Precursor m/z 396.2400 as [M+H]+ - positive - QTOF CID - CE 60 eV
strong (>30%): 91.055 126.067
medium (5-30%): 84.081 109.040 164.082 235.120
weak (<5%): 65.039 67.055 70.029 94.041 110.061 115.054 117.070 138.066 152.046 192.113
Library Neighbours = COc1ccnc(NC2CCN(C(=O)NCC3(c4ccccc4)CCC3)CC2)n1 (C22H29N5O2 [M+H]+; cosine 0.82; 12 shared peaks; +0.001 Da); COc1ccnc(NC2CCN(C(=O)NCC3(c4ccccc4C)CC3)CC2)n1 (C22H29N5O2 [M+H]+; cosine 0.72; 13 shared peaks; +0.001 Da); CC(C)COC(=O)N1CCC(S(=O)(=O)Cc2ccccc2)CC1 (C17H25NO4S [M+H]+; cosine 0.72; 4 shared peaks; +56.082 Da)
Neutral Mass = 395.2321
Formula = C22H29N5O2
Fragments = 164.082 C8H10N3O+; 126.067 C5H8N3O+; 91.055 C7H7+
Diagnostic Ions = 91.055 = benzyl/tropylium; 84.081 = tetrahydropyridinium (piperidine type)
Groups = methoxy; urea; benzene ring; piperidine; pyrimidine
Smiles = COc1ccnc(NC2CCN(C(=O)NC(c3ccccc3)C3CCC3)CC2)n1
